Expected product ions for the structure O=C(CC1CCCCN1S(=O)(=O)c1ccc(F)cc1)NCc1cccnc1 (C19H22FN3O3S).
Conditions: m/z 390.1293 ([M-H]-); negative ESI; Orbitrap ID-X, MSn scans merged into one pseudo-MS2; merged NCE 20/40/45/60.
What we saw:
390.1270:23 256.0801:47 174.0022:100 158.9913:39 110.0408:43 95.0298:63[C6H4F-] 79.9809:21[H2NO2S-] 78.9731:18[HNO2S-]
